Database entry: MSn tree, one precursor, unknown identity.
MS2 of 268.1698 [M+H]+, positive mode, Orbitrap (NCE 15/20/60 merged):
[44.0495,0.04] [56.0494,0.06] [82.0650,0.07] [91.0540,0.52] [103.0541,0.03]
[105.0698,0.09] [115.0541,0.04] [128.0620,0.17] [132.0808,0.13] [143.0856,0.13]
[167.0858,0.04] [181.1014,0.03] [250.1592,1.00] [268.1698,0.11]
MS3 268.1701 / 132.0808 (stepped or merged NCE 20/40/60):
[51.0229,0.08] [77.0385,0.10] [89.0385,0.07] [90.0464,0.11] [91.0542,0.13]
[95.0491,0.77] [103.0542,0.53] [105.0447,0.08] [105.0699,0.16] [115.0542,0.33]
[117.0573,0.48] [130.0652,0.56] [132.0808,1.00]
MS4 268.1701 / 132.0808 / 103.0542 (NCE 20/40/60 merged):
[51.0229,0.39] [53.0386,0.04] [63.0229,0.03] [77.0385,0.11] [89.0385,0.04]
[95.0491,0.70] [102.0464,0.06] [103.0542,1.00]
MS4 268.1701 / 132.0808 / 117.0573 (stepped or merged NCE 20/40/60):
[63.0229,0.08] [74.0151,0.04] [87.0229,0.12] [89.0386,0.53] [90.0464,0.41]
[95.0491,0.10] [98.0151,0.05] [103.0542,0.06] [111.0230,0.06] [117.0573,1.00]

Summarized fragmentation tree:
C18H22NO+, minus C9H12O gives C9H10N+, minus CH3N gives C8H7+
C18H22NO+, minus C9H12O gives C9H10N+, minus CH3 gives C8H7N+
Q: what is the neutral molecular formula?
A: C18H21NO
Q: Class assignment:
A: Diphenylmethanes
Q: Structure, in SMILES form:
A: OC(c1ccccc1)(c1ccccc1)C1CCNCC1
Q: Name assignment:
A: Azacyclonol
